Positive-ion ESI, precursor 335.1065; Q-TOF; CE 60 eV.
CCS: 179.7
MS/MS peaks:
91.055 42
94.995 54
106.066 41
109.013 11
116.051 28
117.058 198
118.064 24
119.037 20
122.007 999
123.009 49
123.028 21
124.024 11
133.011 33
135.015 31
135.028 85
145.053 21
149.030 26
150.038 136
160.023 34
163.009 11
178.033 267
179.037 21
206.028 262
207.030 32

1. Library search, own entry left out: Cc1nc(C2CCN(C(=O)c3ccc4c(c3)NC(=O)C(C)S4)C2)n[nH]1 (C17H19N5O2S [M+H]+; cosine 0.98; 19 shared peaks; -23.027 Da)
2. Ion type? [M+H]+
3. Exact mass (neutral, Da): 334.0987
4. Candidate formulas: C24H14O2 (-0.5 ppm), C16H18N2O4S (+1.5 ppm), C18H20Cl2N2 (-3.4 ppm), C8H17ClF2N6O4 (+7.3 ppm); 85 CHNOPSFCl formulas within 10 ppm
5. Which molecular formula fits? C16H18N2O4S
6. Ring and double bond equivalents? 9
7. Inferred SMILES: N1(C(=O)c2ccc3c(c2)NC(=O)C(C)S3)CCCC(C(=O)O)C1
